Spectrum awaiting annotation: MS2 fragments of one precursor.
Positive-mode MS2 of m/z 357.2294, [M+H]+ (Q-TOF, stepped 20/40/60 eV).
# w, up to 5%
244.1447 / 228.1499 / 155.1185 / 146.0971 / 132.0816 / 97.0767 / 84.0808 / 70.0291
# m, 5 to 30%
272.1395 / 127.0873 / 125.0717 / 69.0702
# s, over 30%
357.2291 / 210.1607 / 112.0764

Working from [M+H]+: M = 357.2294 - 1.0073 = 356.2221 Da.
10 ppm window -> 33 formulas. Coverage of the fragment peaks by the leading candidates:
C17H29FN4O3 -0.7 ppm, 90%
C20H28N4O2 +2.5 ppm, 100%
C10H26F2N10O2 +3.6 ppm, 74%
C13H25FN10O +6.8 ppm, 100%
C17H32N4O2S -6.9 ppm, 90%
Tied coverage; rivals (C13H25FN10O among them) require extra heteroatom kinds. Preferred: C20H28N4O2, +2.5 ppm, RDBE 9.
Here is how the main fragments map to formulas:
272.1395 C15H18N3O2+, loss of piperidine (C5H11N)
210.1607 C11H20N3O+, loss of C9H9NO
125.0717 C6H9N2O+, loss of C14H20N2O
112.0764 C6H10NO+, loss of C14H19N3O
69.0702 C5H9+, loss of C15H20N4O2
Observed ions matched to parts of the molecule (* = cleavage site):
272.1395 *C(=O)N1CCN(CC(=O)N2CCc3ccccc32)CC1
210.1607 *CN1CCN(C(=O)N2CCCCC2)CC1
112.0764 *C(=O)N1CCCCC1
69.0702 *CCCCC*
Match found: C20H28N4O2 / O=C(N1CCCCC1)N1CCN(CC(=O)N2CCc3ccccc32)CC1
